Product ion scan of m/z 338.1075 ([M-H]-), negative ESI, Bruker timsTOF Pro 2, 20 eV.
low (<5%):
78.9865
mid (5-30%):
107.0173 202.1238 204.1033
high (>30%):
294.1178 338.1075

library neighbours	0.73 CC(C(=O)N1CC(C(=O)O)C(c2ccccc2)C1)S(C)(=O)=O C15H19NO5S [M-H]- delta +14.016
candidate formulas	C16H21NO5S (+2.2 ppm), C16H22ClN3OS (-7.2 ppm), C12H23ClN3O4P (+9.7 ppm); 63 CHNOPSFCl formulas within 10 ppm
formula	C16H21NO5S
precursor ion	C16H20NO5S-
name	2-[1-(2-methanesulfonylpropanoyl)piperidin-4-yl]benzoic acid
smiles	c1ccc(C2CCN(C(=O)C(C)S(C)(=O)=O)CC2)c(C(=O)O)c1
